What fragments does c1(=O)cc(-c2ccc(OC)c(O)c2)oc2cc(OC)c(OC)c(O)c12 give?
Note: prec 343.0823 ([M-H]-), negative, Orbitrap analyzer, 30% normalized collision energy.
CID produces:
m/z 298.011 [2%], 313.034 [30%], 328.057 [100%], 343.080 [5%].
